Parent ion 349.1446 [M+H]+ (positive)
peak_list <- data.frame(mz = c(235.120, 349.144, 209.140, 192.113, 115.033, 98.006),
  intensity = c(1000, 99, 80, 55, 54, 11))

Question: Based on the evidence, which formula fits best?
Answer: C15H20N6O2S
Question: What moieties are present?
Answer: urea, piperidine, thiazole
Question: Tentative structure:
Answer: Cn1ccnc(N2CCCC(NC(=O)NCc3cscn3)C2)c1=O
Question: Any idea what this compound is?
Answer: 1-[1-(4-methyl-3-oxo-3,4-dihydropyrazin-2-yl)piperidin-3-yl]-3-[(1,3-thiazol-4-yl)methyl]urea
Question: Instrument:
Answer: Bruker timsTOF Pro 2
Question: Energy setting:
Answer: 20 eV
Question: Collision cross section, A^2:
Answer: 177.9
